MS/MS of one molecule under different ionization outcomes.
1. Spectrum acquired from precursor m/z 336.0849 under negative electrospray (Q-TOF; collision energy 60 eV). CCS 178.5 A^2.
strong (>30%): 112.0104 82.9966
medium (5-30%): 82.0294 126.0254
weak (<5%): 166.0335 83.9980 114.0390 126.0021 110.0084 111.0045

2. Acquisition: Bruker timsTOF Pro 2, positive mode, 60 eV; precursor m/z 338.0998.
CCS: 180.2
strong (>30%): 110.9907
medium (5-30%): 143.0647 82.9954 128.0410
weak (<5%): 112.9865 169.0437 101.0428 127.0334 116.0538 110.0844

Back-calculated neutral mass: 337.0922 from 336.0849 as [M-H]-; 337.0925 from 338.0998 as [M+H]+.
1. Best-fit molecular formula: C15H19N3O2S2
2. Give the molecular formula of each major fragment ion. from the [M-H]- precursor, 166.0335 C8H8NOS-; 126.0254 C5H6N2S-; 112.0104 C4H4N2S-; 82.9966 C4H3S-; 82.0294 C4H4NO-
3. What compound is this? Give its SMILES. CCc1nc(NC(=O)CCCNC(=O)c2ccsc2)sc1C
